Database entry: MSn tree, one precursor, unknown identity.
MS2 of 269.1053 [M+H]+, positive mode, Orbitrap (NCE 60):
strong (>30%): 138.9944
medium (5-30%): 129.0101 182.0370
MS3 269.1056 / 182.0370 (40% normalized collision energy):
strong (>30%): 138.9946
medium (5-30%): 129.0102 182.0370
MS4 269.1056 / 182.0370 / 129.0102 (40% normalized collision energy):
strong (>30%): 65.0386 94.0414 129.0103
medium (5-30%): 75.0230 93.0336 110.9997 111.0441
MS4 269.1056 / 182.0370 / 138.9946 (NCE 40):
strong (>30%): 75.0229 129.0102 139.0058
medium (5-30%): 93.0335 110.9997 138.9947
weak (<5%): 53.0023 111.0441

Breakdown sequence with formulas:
C13H18ClN2O2+, minus C4H9NO gives C9H9ClNO+, minus C3H3N gives C6H6ClO+
C13H18ClN2O2+, minus C4H9NO gives C9H9ClNO+, minus C2H5N gives C7H4ClO+
Molecular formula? C13H17ClN2O2. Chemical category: Benzenoids > Benzene and substituted derivatives > Benzoic acids and derivatives. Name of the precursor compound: moclobemide. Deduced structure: O=C(NCCN1CCOCC1)c1ccc(Cl)cc1.
